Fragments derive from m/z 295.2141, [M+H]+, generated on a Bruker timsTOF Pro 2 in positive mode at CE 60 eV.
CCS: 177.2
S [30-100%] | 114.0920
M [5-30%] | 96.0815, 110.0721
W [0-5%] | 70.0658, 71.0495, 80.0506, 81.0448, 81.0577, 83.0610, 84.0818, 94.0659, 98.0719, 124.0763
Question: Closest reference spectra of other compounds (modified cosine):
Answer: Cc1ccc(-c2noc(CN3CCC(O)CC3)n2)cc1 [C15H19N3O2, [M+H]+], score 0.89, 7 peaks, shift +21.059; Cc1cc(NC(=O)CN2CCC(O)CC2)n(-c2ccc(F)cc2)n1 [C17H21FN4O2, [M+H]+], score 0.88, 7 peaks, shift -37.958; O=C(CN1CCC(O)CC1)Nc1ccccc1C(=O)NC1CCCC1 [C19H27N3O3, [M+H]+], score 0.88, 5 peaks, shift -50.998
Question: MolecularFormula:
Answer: C15H26N4O2
Question: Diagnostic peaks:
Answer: 84.0818 = tetrahydropyridinium (piperidine type)
Question: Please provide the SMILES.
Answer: Cc1cc(NC(=O)CN2CCC(O)CC2)n(C(C)(C)C)n1
